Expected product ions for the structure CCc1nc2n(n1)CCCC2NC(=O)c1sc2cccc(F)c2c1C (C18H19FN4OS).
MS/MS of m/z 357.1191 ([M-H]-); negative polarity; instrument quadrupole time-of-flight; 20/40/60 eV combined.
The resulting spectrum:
SHORT, below 5%: 119.030
MEDIUM, 5-30%: 96.057	145.011	164.010	191.093	357.119
TALL, above 30% of base peak: 165.018
Ion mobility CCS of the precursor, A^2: 190.5
